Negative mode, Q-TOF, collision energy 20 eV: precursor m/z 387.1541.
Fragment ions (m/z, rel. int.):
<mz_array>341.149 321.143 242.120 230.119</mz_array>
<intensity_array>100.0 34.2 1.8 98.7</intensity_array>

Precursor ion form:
[M+HCOO]-
Empirical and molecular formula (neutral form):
C17H21F3N2O2
Translate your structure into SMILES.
CC(CCc1ccccc1)NC(=O)C1CC(=O)N(CC(F)(F)F)C1
